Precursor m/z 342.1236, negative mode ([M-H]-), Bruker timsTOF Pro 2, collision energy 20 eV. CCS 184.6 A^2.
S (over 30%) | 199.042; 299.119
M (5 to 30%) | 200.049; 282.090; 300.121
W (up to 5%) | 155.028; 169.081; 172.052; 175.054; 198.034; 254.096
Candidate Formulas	C13H21N5O4S (-1.6 ppm), C11H15F2N9O2 (-2.3 ppm), C14H22N3O5P (+3.4 ppm), C12H26ClN3O4S (-6.9 ppm), C16H25NO3S2 (+9.6 ppm); 58 CHNOPSFCl formulas within 10 ppm
Formula	C13H21N5O4S
Precursor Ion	C13H20N5O4S-
Fragments	299.119 C12H19N4O3S-, 282.090 C12H16N3O3S-, 254.096 C11H16N3O2S-
Smiles	CC(C)C(Sc1n[nH]c(=O)n1CC1CCCO1)C(=O)NC(N)=O
Name	[3-methyl-2-({5-oxo-4-[(oxolan-2-yl)methyl]-4,5-dihydro-1H-1,2,4-triazol-3-yl}sulfanyl)butanoyl]urea
